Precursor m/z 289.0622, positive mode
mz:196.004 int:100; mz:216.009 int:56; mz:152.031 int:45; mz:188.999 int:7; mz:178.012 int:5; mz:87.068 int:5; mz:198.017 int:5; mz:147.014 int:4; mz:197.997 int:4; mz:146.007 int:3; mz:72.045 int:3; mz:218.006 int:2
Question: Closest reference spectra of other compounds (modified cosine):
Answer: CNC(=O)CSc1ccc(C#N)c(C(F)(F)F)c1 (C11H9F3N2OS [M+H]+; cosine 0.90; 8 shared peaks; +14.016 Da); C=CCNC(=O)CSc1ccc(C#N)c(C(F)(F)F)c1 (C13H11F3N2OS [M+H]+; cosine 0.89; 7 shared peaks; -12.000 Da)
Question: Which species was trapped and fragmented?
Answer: [M+H]+
Question: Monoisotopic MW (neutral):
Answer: 288.0544
Question: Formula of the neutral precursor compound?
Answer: C12H11F3N2OS
Question: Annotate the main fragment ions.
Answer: 216.009 C9H5F3NS+; 188.999 C8H4F3S+; 178.012 C9H5FNS+
Question: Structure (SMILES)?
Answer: CCNC(=O)CSc1ccc(C#N)c(C(F)(F)F)c1
Question: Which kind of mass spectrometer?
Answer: Bruker timsTOF Pro 2
Question: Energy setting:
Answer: 40 eV
Question: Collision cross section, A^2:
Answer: 163.6
